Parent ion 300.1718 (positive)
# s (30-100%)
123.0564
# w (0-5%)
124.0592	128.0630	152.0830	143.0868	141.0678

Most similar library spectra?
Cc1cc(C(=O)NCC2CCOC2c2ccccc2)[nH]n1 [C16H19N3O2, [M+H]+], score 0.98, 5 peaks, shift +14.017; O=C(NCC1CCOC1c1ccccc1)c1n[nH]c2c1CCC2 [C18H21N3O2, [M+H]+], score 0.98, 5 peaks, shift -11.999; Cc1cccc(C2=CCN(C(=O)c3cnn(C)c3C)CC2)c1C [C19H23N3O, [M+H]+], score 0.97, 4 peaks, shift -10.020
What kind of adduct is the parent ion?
[M+H]+
Neutral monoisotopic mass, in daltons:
299.1634
What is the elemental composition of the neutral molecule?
C17H21N3O2
Precursor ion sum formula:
C17H22N3O2+
What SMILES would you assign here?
c1cccc(C2OCCC2CNC(=O)c2cc(CC)n[nH]2)c1
Title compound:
3-ethyl-N-{[(2R,3S)-2-phenyloxolan-3-yl]methyl}-1H-pyrazole-5-carboxamide
Instrument:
Bruker timsTOF Pro 2
Energy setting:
40 eV
Collision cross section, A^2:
174.3
